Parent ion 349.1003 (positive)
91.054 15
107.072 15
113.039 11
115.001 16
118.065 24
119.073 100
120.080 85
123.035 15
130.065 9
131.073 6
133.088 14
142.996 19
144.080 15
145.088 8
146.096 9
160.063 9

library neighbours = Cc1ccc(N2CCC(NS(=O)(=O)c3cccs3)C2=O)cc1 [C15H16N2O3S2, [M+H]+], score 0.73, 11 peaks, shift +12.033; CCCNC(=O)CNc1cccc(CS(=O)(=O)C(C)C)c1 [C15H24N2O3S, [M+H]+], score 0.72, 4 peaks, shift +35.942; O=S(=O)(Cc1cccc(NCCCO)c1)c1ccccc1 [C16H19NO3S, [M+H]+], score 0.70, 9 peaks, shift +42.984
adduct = [M+H]+
candidate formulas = C11H20Cl2F2N4O2 (-0.3 ppm), C9H16ClF3N6O3 (+1.6 ppm), C28H12 (-2.5 ppm), C17H17FN2O3S (-3.9 ppm); 54 CHNOPSFCl formulas within 5 ppm
formula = C17H17FN2O3S
fragments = 120.080 C8H10N+; 119.073 C8H9N+; 118.065 C8H8N+
smiles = N(C1CCN(c2ccc(C)cc2)C1=O)S(=O)(=O)c1cccc(F)c1
name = 3-FLUORO-N-[1-(4-METHYLPHENYL)-2-OXOPYRROLIDIN-3-YL]BENZENE-1-SULFONAMIDE
instrument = Orbitrap ID-X
collision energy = NCE 60
